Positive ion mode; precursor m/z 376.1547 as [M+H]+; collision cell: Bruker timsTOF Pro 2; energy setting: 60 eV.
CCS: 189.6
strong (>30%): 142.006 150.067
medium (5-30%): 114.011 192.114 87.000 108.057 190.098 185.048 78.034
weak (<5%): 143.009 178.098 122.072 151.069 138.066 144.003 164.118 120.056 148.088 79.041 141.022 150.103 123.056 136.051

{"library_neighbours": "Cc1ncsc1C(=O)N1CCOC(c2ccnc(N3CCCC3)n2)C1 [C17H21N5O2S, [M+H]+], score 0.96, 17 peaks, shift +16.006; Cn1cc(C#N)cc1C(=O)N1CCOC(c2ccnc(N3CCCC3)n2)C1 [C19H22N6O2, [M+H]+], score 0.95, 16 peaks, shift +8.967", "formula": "C18H22ClN5O2", "fragments": "190.098 C10H12N3O+; 185.048 C8H10ClN2O+; 150.067 C7H8N3O+; 142.006 C6H5ClNO+; 114.011 C5H5ClN+", "groups": "amide; morpholine; pyrrolidine; pyrimidine; aryl chloride", "smiles": "Cn1cc(Cl)cc1C(=O)N1CCOC(c2ccnc(N3CCCC3)n2)C1"}
